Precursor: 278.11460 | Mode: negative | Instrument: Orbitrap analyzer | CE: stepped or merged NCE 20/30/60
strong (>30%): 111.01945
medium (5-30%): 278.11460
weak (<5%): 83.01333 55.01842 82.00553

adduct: [M-H]-
formula: C13H17N3O4
precursor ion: C13H16N3O4-
rdbe: 7
smiles: O=C(CCn1[nH]c(=O)ccc1=O)N1CCC2CC2(O)C1
